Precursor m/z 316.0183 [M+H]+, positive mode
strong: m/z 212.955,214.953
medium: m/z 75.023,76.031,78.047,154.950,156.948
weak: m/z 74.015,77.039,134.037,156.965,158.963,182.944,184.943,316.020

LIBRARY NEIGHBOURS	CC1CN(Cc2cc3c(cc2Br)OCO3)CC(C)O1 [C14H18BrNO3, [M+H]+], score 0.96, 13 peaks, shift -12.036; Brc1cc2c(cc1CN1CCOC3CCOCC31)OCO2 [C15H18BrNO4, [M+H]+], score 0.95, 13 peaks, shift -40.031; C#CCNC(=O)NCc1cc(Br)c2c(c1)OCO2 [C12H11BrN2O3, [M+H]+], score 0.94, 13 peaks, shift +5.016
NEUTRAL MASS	315.0106
FORMULA	C12H14BrNO4
FRAGMENTS	212.955 C8H6BrO2+, 182.944 C7H4BrO+, 156.965 C6H6Br+, 154.950 C6H4Br+, 78.047 C6H6+, 77.039 C6H5+, 76.031 C6H4+, 75.023 C6H3+
DIAGNOSTIC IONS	77.039 = phenyl
GROUPS	carboxylic acid, tertiary amine, benzene ring, aryl bromide
SMILES	CC(C(=O)O)N(C)Cc1cc2c(cc1Br)OCO2
INSTRUMENT	Bruker timsTOF Pro 2
COLLISION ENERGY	20/40/60 eV combined
CCS	156.6
